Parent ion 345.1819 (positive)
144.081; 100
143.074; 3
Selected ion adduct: [M+H]+
Q: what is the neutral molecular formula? C19H24N2O4
Output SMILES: CCOC(=O)C1(O)CCN(C(=O)Cn2cc(C)c3ccccc32)CC1
Which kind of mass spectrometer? Bruker timsTOF Pro 2
Which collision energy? 40 eV
CCS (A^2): 186.9
